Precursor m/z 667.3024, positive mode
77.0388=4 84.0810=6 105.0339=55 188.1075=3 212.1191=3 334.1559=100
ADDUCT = [2M+H]+
NEUTRAL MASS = 333.1477
FORMULA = C20H19N3O2
PRECURSOR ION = C40H39N6O4+
FRAGMENTS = 334.1559 C20H20N3O2+; 212.1191 C13H14N3+; 105.0339 C7H5O+; 84.0810 C5H10N+; 77.0388 C6H5+
DIAGNOSTIC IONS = 105.0339 = benzoyl, 84.0810 = tetrahydropyridinium (piperidine type), 77.0388 = phenyl
GROUPS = amide, nitrile, benzene ring, piperidine
SMILES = N#Cc1cccc(C(=O)NC2CCCN(C(=O)c3ccccc3)C2)c1
INSTRUMENT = Bruker timsTOF Pro 2
COLLISION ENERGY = stepped 20/40/60 eV
CCS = 240.2
